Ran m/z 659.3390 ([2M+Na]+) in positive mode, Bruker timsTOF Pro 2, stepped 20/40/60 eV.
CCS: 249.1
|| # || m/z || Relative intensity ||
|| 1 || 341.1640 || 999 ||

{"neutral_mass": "318.1744", "formula": "C18H23FN2O2", "fragments": "341.1640 C18H23FN2NaO2+"}
